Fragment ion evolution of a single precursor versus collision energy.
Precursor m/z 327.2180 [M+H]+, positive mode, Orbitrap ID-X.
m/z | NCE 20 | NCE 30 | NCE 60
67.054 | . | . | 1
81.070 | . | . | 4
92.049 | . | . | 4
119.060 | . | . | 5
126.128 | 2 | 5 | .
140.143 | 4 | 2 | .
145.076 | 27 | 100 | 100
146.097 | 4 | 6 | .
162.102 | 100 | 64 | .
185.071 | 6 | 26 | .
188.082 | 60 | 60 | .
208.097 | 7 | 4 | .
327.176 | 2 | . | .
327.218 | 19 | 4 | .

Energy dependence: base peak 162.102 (C9H12N3+) at low CE -> 145.076 (C9H9N2+) at high CE.
MS2 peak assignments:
188.082 C10H10N3O+; 162.102 C9H12N3+; 145.076 C9H9N2+
MolecularFormula:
C19H26N4O
Please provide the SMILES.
CC(NC(=O)NC1CCC2CCCC2C1)c1nc2ccccc2[nH]1
